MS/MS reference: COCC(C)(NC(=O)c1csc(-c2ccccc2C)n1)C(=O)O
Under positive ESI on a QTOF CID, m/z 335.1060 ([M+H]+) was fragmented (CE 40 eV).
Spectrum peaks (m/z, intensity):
big peaks [30-100%]: 202.033 [C11H8NOS+]. mid-size peaks [5-30%]: 147.027; 174.038 [C10H8NS+]; 201.049 [C11H9N2S+]; 257.076 [C14H13N2OS+]. small peaks [0-5%]: 140.051; 220.043; 229.080 [C13H13N2S+]; 271.091 [C15H15N2OS+].
